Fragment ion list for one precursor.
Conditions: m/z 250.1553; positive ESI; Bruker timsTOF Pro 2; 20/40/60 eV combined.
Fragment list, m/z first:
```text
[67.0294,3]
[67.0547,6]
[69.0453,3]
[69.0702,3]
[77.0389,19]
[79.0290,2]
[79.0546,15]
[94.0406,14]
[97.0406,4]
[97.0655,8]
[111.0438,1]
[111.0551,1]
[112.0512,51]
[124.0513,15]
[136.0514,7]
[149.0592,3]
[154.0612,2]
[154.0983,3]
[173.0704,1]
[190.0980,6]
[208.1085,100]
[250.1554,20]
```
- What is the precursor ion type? [M+H]+
- neutral_monoisotopic_mass: 249.1477
- Formula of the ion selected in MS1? C13H20N3O2+
- Assign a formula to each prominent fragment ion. 208.1085 C10H14N3O2+, 190.0980 C10H12N3O+, 136.0514 C6H6N3O+, 124.0513 C5H6N3O+, 97.0655 C6H9O+, 94.0406 C4H4N3+, 79.0546 C6H7+, 77.0389 C6H5+
- What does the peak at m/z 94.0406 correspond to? C4H4N3+
- Which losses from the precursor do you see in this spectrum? C3H6 (propene) to 208.1085
- Based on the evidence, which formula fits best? C13H19N3O2
- What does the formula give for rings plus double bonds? 6
- Predicted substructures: alcohol; aniline nitrogen; piperidine; pyrrolidine
- Give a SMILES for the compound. CC(C)Oc1nccnc1N1CC2C(CO)C2C1
- Common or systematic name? [(1R,5S,6R)-3-[3-(propan-2-yloxy)pyrazin-2-yl]-3-azabicyclo[3.1.0]hexan-6-yl]methanol
